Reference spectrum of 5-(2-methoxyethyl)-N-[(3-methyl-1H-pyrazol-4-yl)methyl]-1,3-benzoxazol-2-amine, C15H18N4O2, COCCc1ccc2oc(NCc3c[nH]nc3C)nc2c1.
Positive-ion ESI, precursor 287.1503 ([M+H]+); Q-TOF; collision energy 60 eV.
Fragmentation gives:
91.0541 93
95.0606 545
106.0414 109
119.0611 114
121.0529 461
147.0556 239
148.0639 999
161.0724 270
